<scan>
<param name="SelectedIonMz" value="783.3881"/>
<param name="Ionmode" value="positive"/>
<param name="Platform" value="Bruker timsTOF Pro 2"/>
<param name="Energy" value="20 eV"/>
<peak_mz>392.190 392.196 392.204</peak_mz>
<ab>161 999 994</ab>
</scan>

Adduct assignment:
[2M+H]+
Based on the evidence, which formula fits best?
C23H25N3O3
Assigned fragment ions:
392.196 C23H26N3O3+
Ring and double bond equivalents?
13
